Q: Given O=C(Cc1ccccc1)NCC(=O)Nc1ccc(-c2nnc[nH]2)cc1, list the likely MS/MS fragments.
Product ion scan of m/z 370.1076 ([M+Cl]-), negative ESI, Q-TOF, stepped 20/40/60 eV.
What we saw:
131.049;3.7, 131.060;3.6, 158.059;4.8, 159.067;27.3, 188.083;6.0, 216.089;100.0, 334.131;82.8
